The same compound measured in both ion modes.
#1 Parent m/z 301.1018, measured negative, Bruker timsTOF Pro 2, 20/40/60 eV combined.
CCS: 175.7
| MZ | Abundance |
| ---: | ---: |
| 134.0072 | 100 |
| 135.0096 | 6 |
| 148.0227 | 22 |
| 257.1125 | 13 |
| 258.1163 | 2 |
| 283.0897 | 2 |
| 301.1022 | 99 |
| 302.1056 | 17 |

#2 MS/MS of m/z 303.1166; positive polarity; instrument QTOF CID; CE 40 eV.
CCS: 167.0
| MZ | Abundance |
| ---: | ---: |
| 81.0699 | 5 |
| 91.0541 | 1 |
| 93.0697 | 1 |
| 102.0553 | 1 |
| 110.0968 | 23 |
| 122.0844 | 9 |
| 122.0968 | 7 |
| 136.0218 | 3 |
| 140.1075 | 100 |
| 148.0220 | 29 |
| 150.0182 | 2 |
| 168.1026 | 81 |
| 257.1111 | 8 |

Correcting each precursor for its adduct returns 302.1091 from 301.1018 as [M-H]-, 302.1093 from 303.1166 as [M+H]+.
Molecular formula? C16H18N2O2S
Product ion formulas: from the [M-H]- precursor, 257.1125 C15H17N2S-, 148.0227 C8H6NS-, 134.0072 C7H4NS-
Please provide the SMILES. O=C(O)C1C2CCCC2CN1Cc1nc2ccccc2s1
